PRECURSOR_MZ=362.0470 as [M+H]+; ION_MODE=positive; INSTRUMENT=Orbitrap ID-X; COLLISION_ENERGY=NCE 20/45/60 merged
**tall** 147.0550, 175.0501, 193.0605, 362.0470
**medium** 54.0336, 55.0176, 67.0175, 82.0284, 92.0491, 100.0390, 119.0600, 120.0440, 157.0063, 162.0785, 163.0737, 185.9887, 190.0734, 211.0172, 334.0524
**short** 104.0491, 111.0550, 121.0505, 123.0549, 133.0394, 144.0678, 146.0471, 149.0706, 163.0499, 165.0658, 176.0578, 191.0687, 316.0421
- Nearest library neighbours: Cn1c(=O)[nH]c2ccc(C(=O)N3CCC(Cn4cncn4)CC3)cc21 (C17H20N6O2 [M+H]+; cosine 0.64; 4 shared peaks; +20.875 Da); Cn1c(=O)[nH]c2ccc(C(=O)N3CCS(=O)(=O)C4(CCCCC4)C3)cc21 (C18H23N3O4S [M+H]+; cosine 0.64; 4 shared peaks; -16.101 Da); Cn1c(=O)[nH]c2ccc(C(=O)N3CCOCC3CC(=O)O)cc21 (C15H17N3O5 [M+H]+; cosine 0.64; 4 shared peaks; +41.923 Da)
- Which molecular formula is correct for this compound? C12H15N3O6S2
- The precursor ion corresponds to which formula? C12H16N3O6S2+
- Which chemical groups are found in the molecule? imide; sulfone; sulfonamide; pyridine
- Top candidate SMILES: CS(=O)(=O)CCNS(=O)(=O)c1ccc(N2C(=O)CCC2=O)nc1
